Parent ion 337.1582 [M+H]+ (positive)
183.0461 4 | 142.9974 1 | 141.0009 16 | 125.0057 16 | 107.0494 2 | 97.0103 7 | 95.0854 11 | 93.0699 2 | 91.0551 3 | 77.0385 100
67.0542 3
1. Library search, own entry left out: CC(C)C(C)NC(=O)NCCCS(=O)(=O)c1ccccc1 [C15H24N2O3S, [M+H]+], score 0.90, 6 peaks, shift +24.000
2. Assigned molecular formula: C17H24N2O3S
3. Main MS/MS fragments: 141.0009 C6H5O2S+, 125.0057 C6H5OS+, 97.0103 C5H5S+, 95.0854 C7H11+, 77.0385 C6H5+
4. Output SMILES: O=C(NCCCS(=O)(=O)c1ccccc1)NC1CC2CCC1C2
5. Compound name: 1-[3-(benzenesulfonyl)propyl]-3-{bicyclo[2.2.1]heptan-2-yl}urea
6. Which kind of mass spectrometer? Bruker timsTOF Pro 2
7. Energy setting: 60 eV
8. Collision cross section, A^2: 182.7
